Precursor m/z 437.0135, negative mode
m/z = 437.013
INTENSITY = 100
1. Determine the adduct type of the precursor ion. [M-H]-
2. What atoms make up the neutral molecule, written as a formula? C19H16Cl2N2O4S
3. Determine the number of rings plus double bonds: 12
4. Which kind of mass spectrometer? Orbitrap ID-X
5. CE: 20% (normalized)
